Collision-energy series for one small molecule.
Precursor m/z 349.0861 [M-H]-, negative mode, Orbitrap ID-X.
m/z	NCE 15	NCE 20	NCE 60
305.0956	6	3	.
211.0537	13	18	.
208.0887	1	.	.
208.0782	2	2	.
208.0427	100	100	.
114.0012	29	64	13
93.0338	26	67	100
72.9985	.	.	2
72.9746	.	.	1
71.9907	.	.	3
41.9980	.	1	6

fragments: 211.0537 C9H11N2O2S-
formula: C16H18N2O5S
class: Organic acids and derivatives > Carboxylic acids and derivatives
smiles: CC1(C)SC2C(NC(=O)COc3ccccc3)C(=O)N2C1C(=O)O
name: penicillin v
